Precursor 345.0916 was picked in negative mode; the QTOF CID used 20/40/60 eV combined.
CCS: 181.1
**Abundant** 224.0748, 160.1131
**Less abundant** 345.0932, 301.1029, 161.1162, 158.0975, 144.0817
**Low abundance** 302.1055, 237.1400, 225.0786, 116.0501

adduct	[M-H]-
formula	C17H18N2O4S
name	2-{[3-(propan-2-yl)-2,3-dihydro-1H-indol-1-yl]sulfonyl}pyridine-4-carboxylic acid
smiles	C(=O)(O)c1ccnc(S(=O)(=O)N2CC(C(C)C)c3ccccc32)c1
